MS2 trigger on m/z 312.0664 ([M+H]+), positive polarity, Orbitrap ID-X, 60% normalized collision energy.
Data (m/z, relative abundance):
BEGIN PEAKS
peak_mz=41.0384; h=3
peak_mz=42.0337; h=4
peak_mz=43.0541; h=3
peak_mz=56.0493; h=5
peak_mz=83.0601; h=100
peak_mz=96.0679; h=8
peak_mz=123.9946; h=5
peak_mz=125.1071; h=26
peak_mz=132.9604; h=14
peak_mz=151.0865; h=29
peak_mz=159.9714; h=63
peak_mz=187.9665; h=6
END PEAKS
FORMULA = C14H15Cl2N3O
NAME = N-(2,3-dichlorophenyl)-2-methyl-5-propylpyrazole-3-carboxamide
SMILES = c1(Cl)cccc(NC(=O)c2cc(CCC)nn2C)c1Cl
